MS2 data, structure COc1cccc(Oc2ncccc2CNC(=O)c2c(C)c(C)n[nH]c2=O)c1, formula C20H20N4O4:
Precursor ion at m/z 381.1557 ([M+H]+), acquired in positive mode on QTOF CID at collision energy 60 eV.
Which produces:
170.061 100 C11H8NO+
143.073 76 C10H9N+
171.068 73
198.056 51 C12H8NO2+
199.063 48
154.066 43 C11H8N+
182.061 39 C12H8NO+
142.066 32 C10H8N+
155.073 29 C11H9N+
183.068 20
144.057 20 C8H6N3+
186.092 18 C12H12NO+
117.059 17
214.087 16 C13H12NO2+
115.055 12
128.062 11
Ion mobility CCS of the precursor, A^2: 193.7
